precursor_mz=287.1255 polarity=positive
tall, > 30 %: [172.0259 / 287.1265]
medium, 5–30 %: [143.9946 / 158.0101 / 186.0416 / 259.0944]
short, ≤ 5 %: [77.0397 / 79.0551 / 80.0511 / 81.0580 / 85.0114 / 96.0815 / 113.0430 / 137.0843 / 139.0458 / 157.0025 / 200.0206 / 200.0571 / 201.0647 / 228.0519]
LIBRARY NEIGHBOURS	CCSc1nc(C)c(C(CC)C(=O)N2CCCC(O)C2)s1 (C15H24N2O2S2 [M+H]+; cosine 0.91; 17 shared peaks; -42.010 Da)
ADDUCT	[M+H]+
NEUTRAL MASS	286.1174
FORMULA	C13H22N2OS2
FRAGMENTS	186.0416 C8H12NS2+; 172.0259 C7H10NS2+; 158.0101 C6H8NS2+
SMILES	CCSc1nc(C)c(C(CC)C(=O)N(C)CC)s1
NAME	N-ethyl-2-[2-(ethylsulfanyl)-4-methyl-1,3-thiazol-5-yl]-N-methylbutanamide
INSTRUMENT	Bruker timsTOF Pro 2
COLLISION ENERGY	stepped 20/40/60 eV
CCS	168.0
